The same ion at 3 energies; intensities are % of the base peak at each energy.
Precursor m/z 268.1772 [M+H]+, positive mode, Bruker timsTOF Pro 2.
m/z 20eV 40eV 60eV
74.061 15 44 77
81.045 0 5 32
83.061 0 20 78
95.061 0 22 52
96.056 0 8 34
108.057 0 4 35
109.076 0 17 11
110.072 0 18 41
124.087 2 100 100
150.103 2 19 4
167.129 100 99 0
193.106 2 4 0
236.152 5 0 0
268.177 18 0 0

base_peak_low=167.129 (C8H15N4+); base_peak_high=124.087 (C6H10N3+)
{"formula": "C12H21N5O2", "smiles": "C1CN(C(=O)C(N)COC)CCN1c1cnn(C)c1"}
